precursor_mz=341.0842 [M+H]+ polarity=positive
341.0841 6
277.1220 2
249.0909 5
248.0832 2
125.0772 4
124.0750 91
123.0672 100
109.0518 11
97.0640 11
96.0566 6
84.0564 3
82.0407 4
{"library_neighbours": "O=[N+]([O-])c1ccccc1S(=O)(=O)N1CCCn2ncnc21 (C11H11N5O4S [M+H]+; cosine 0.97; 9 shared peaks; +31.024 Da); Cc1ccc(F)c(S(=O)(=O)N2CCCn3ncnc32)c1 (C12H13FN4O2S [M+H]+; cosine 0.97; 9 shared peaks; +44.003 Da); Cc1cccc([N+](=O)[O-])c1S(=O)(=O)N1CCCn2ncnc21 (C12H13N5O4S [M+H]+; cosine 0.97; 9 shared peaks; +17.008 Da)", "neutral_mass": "340.0761", "candidate_formulas": "C14H17ClN4O2S (+2.5 ppm), C14H16F4O3S (+3.8 ppm), C11H18ClF5N2S (-8.9 ppm); 106 CHNOPSFCl formulas within 10 ppm", "formula": "C14H17ClN4O2S", "fragments": "123.0672 C5H7N4+; 109.0518 C4H5N4+; 96.0566 C4H6N3+", "smiles": "CCCc1ccc(Cl)c(S(=O)(=O)N2CCCn3ncnc32)c1", "instrument": "Bruker timsTOF Pro 2", "collision_energy": "40 eV", "ccs": "172.9"}
